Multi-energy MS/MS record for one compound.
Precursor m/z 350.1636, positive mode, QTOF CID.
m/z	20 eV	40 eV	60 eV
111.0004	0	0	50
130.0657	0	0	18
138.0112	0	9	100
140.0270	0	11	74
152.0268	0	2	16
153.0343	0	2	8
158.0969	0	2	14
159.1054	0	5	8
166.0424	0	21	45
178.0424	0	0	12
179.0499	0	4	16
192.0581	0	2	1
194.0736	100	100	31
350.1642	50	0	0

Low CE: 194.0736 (C11H13ClN+) most intense. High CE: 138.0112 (C7H5ClN+) most intense.
Q: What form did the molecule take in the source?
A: [M+H]+
Q: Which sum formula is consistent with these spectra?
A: C18H24ClN3O2
Q: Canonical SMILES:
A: CN(CCN1C(=O)CCC1=O)C1CCN(c2ccc(Cl)cc2)CC1
